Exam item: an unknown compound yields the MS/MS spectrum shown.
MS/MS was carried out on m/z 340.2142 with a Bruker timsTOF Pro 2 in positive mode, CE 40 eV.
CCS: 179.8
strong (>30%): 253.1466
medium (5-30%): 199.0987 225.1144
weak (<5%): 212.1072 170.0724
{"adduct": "[M+H]+", "formula": "C19H25N5O", "smiles": "Cc1cc(N2CCCC2CN2CCOCC2)nc(-c2ccncc2)n1", "name": "4-({1-[6-methyl-2-(pyridin-4-yl)pyrimidin-4-yl]pyrrolidin-2-yl}methyl)morpholine"}
